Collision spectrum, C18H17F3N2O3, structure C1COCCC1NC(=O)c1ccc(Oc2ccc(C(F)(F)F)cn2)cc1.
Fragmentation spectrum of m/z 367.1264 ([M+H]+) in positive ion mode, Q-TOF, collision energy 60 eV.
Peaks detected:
strong (>30%): 238.048 [C12H7F3NO+]
medium (5-30%): 141.058 [C10H7N+] 146.022 [C6H3F3N+] 169.052 [C11H7NO+] 190.047 210.053 [C11H7F3N+] 218.042 266.043 [C13H7F3NO2+]
weak (<5%): 126.015 [C6H2F2N+] 168.045 170.040 209.045 [C11H6F3N+]
Ion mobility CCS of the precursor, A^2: 190.6
